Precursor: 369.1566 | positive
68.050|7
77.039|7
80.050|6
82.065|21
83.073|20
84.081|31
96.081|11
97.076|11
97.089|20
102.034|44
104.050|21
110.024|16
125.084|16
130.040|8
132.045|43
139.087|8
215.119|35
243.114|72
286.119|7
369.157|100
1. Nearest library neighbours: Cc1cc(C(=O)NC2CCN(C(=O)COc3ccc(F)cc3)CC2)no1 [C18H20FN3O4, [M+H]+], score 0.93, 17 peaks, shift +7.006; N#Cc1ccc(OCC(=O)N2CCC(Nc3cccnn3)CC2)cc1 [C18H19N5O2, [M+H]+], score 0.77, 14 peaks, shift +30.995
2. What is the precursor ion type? [M+H]+
3. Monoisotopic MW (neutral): 368.1485
4. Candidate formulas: C19H20N4O4 (+2.4 ppm), C11H21F5N4O4 (+2.8 ppm), C13H29N4O2PS2 (+6.4 ppm), C18H23F2N2O2P (+7.6 ppm), C16H21F5N2O2 (-8.1 ppm); 82 CHNOPSFCl formulas within 10 ppm
5. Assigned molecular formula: C19H20N4O4
6. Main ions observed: 243.114 C14H15N2O2+; 215.119 C13H15N2O+; 132.045 C8H6NO+; 102.034 C7H4N+; 84.081 C5H10N+
7. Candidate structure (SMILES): Cc1cc(C(=O)NC2CCN(C(=O)COc3ccc(C#N)cc3)CC2)no1
8. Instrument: Bruker timsTOF Pro 2
9. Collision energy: stepped 20/40/60 eV
10. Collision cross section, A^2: 194.3
